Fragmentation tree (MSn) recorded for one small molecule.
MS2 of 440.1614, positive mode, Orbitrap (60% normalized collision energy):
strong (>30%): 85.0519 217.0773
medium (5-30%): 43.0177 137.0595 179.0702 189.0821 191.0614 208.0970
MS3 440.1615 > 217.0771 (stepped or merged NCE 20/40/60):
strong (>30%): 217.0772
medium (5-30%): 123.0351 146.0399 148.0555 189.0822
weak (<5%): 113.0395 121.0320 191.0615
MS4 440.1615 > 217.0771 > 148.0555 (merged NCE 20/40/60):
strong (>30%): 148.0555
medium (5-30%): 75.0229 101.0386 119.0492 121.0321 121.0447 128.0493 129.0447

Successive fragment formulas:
C23H23FN3O5+ -(C11H13NO4)-> C12H10FN2O+
Which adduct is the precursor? [M+H]+
What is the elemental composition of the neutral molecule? C23H22FN3O5
SMILES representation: COc1cc(C(C)=O)ccc1OCC(=O)NCCn1nc(-c2ccc(F)cc2)ccc1=O
